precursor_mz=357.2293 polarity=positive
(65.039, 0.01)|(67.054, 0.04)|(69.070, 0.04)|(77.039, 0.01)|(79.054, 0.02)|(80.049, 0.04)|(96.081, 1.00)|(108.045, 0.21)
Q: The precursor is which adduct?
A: [M+H]+
Q: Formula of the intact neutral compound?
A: C20H28N4O2
Q: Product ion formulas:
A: 108.045 C6H6NO+; 96.081 C6H10N+; 80.049 C5H6N+
Q: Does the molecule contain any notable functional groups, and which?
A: amide; tertiary amine; piperidine; pyrrolidine
Q: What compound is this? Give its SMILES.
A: Cn1cccc1C(=O)NCC1CC2(CC2)CN1C(=O)CN1CC2CC2C1
Q: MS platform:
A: Bruker timsTOF Pro 2
Q: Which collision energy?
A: 60 eV
Q: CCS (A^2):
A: 183.7
